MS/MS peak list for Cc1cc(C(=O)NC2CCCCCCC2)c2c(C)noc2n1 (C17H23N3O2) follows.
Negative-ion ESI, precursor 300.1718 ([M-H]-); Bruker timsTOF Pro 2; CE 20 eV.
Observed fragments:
peakList = {106.030: 39, 120.046: 11, 147.057: (75, "C8H7N2O-"), 273.161: (16, "C16H21N2O2-"), 300.172: (100, "C17H22N3O2-")}
Ion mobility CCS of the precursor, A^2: 177.6
